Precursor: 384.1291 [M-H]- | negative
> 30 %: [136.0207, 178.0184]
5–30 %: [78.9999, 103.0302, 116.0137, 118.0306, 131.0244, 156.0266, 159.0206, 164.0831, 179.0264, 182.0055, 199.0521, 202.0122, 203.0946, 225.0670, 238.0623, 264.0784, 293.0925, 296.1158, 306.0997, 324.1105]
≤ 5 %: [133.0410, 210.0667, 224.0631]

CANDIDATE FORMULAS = C16H18F3N5O3 (+0.5 ppm), C16H26F3NO2S2 (+1.7 ppm), C14H24FNO10 (-5.3 ppm), C14H25F6NS2 (+8.1 ppm); 107 CHNOPSFCl formulas within 10 ppm
FORMULA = C16H18F3N5O3
FRAGMENTS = 324.1105 C16H14N5O3-; 136.0207 C7H3FNO-; 103.0302 C6H3N2-
GROUPS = amide, methoxy, pyridine, trifluoromethyl
SMILES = COCc1nc2n(n1)CC(NC(=O)c1cccnc1OCC(F)(F)F)CC2
INSTRUMENT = Bruker timsTOF Pro 2
COLLISION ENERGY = 40 eV
CCS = 200.4
